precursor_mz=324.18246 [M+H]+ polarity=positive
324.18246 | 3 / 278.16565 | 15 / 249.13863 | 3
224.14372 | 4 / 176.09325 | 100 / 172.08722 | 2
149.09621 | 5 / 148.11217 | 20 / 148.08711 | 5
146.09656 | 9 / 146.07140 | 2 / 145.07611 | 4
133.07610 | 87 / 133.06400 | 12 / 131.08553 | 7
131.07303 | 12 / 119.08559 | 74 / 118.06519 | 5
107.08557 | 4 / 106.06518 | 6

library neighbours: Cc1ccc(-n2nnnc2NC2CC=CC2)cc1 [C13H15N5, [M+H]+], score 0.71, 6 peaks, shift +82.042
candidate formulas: C18H21N5O (+1.8 ppm), C10H22F5N5O (+2.3 ppm), C10H25N7O3S (+3.8 ppm), C14H29NO5S (-4.5 ppm); 11 CHNOPSFCl formulas within 5 ppm
formula: C18H21N5O
fragments: 176.09325 C8H10N5+; 149.09621 C10H13O+; 148.11217 C10H14N+; 146.09656 C10H12N+; 131.08553 C10H11+; 131.07303 C9H9N+; 119.08559 C9H11+; 118.06519 C8H8N+
groups: alcohol, benzene ring
smiles: Cc1ccc(-n2nnnc2NCC(O)c2cc(C)cc(C)c2)cc1
instrument: Orbitrap ID-X
collision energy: NCE 30
